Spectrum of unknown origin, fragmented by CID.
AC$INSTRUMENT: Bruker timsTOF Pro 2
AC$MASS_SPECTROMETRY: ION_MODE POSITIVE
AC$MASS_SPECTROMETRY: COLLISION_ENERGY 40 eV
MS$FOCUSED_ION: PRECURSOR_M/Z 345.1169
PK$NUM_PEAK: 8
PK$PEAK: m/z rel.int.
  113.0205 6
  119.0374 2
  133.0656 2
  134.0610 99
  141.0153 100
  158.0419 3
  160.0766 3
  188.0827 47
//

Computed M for [M+H]+: 345.1169 - 1.0073 = 344.1096
Elemental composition C17H14F2N4O2 (+3.3 ppm, RDBE 12), picked from 82 formulas within 10 ppm.
Assign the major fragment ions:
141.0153 C7H3F2O+, loss of C10H12N4O
113.0205 C6H3F2+, loss of C11H12N4O2
Compound: 2,6-difluoro-N-{[5-(4-methoxyphenyl)-1H-1,2,4-triazol-3-yl]methyl}benzamide. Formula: C17H14F2N4O2. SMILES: COc1ccc(-c2nc(CNC(=O)c3c(F)cccc3F)n[nH]2)cc1.
